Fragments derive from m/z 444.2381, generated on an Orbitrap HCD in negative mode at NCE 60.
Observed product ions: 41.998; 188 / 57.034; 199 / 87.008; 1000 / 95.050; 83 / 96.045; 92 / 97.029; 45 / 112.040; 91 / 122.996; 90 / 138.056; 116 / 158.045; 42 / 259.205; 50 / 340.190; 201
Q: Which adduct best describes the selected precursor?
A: [M-H]-
Q: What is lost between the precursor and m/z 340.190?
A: C4H8O3
Q: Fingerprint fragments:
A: 41.998 = cyanate
Q: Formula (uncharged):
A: C25H35NO6
Q: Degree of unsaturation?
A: 9
Q: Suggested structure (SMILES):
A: CC=C(C)C1C=CC2CC(C)CC(C)C2C1C(O)=C1C(=O)NC(CC(C)(O)C(=O)O)C1=O
